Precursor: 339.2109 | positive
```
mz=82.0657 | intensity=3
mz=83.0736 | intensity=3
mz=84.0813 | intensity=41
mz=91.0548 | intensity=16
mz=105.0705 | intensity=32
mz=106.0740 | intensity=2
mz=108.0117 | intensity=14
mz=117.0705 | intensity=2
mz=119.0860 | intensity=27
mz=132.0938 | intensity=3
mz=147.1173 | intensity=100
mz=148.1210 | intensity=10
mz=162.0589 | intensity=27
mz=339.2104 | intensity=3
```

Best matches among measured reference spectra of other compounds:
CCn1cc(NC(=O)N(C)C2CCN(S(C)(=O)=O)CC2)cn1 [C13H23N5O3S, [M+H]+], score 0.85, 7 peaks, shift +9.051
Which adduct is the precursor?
[M+H]+
Best-fit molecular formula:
C18H30N2O2S
What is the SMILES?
c1(C(C)C)ccc(CCN(C)C2CCN(S(C)(=O)=O)CC2)cc1
Instrument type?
Bruker timsTOF Pro 2
CE:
40 eV
Collision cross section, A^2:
181.7
